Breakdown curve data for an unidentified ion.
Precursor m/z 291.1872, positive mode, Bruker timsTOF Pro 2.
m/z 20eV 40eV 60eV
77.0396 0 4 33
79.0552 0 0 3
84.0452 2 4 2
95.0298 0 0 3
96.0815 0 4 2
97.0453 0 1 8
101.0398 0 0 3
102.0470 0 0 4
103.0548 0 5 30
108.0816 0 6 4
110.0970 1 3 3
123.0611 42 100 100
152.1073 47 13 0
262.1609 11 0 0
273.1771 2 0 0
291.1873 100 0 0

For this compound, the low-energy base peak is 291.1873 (C17H24FN2O+) and the high-energy base peak is 123.0611 (C8H8F+).
{"adduct": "[M+H]+", "fragments": "262.1609 C16H21FNO+; 152.1073 C9H14NO+; 123.0611 C8H8F+", "formula": "C17H23FN2O", "smiles": "Cc1cc(CNC(=O)C2CC2C2CCNCC2)ccc1F"}
